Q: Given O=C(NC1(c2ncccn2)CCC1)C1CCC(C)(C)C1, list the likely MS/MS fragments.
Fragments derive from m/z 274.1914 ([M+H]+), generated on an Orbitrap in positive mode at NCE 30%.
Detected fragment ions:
# s above 30% of base peak
97.1011, 107.0603, 133.0759, 150.1025
# m 5-30%
55.0541, 125.0959, 274.1918
